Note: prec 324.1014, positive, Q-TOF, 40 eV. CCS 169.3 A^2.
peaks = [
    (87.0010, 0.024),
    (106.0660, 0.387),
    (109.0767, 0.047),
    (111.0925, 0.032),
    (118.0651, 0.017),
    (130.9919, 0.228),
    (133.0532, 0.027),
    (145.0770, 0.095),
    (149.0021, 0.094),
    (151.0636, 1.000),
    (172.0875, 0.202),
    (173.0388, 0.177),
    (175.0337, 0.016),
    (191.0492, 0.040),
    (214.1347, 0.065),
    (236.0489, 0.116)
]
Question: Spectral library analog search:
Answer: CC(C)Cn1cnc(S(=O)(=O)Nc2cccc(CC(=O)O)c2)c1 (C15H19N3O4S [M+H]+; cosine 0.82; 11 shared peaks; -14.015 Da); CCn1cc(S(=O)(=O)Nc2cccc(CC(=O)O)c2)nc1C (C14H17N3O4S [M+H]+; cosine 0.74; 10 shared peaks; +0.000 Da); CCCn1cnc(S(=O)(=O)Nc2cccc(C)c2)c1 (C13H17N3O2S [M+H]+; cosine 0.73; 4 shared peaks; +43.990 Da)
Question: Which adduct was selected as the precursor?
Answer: [M+H]+
Question: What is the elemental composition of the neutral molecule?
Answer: C14H17N3O4S
Question: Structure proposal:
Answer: c1c(S(=O)(=O)Nc2cccc(CC(=O)O)c2)ncn1C(C)C
